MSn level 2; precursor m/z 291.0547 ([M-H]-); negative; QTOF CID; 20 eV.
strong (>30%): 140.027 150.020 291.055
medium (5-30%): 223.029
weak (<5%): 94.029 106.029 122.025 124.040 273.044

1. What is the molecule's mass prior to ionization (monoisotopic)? 292.0615
2. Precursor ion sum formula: C14H12ClN2O3-
3. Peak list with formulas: 223.029 C10H8ClN2O2-; 150.020 C7H4NO3-; 140.027 C7H7ClN-; 122.025 C6H4NO2-; 94.029 C5H4NO-
4. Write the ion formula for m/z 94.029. C5H4NO-
5. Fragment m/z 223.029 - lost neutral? C4H4O
6. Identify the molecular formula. C14H13ClN2O3
7. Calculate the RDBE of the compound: 9
8. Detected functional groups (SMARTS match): amide, benzene ring, furan, aryl chloride
9. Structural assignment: o1ccc(C(=O)NCC(=O)Nc2ccc(Cl)cc2C)c1
